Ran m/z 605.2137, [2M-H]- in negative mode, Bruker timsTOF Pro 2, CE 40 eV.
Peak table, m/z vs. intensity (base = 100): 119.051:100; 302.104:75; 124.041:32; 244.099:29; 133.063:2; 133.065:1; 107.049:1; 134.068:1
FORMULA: C16H17NO5
SMILES: Cc1cc(C(=O)NC(C)c2ccc(OCC(=O)O)cc2)co1
NAME: 2-(4-{1-[(5-methylfuran-3-yl)formamido]ethyl}phenoxy)acetic acid
